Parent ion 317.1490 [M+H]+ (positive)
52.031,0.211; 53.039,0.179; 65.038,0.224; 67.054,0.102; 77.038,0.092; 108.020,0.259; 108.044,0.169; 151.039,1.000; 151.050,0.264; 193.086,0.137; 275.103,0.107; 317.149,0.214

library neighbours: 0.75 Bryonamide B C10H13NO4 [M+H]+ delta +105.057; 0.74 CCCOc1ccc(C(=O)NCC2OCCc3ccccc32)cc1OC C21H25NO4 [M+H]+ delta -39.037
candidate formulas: C9H24N4O6S (+0.2 ppm), C15H22F2N2OS (-1.2 ppm), C17H20N2O4 (-1.8 ppm), C12H20F4N2O3 (+2.3 ppm), C10H20N8O2S (-4.0 ppm); 22 CHNOPSFCl formulas within 5 ppm
formula: C17H20N2O4
precursor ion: C17H21N2O4+
fragments: 151.050 C7H7N2O2+, 151.039 C8H7O3+, 65.038 C5H5+
groups: amide, methoxy, benzene ring, furan
smiles: COc1cc(C(=O)NN=Cc2ccc(C)o2)ccc1OC(C)C
name: 4-isopropoxy-3-methoxy-N'-[(5-methyl-2-furyl)methylene]benzohydrazide
instrument: Orbitrap ID-X, MSn scans merged into one pseudo-MS2
collision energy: NCE 20/30/40/60 merged
